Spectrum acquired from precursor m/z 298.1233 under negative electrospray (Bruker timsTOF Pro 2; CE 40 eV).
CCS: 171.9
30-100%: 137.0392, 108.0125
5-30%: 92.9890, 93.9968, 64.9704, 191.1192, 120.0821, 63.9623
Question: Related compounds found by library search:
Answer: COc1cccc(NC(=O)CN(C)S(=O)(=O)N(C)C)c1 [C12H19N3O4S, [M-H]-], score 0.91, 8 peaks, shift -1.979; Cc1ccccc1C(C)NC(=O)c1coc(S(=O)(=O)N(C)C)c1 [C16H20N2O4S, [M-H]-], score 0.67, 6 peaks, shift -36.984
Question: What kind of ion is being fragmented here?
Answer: [M-H]-
Question: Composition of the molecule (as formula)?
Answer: C13H21N3O3S
Question: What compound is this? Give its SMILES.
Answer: c1(NC(=O)CN(C)S(=O)(=O)N(C)C)cccc(CC)c1
